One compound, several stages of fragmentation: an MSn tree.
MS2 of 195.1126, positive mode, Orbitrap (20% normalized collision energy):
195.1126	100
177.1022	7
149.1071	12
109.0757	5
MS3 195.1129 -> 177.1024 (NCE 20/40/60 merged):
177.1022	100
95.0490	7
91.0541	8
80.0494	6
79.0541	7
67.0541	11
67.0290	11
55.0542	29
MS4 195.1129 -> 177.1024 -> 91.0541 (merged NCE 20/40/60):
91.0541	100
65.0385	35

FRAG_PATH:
C10H15N2O2+ -(H2O)-> C10H13N2O+
ADDUCT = [M+H]+
FORMULA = C10H14N2O2
SMILES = c1(C2CCCCC2)cc(C(=O)O)n[nH]1
NAME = 3-cyclohexyl-1H-pyrazole-5-carboxylic acid
